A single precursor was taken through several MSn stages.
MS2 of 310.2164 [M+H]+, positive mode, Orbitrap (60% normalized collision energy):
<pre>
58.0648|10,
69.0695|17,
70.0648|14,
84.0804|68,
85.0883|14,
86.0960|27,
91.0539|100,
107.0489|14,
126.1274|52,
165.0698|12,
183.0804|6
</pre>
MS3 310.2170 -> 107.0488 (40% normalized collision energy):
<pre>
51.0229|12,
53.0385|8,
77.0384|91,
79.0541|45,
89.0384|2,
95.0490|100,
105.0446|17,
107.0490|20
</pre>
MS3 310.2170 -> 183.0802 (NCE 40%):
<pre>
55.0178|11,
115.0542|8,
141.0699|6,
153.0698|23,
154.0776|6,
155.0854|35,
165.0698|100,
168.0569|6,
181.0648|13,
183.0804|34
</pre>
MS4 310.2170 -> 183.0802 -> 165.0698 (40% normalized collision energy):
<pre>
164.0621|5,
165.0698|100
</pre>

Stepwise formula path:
C21H28NO+ -(C14H21N)-> C7H7O+
C21H28NO+ -(C8H17N)-> C13H11O+ -(H2O)-> C13H9+
1. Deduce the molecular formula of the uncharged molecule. C21H27NO
2. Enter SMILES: CC(COc1ccccc1Cc1ccccc1)N1CCCCC1
3. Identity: Benproperine
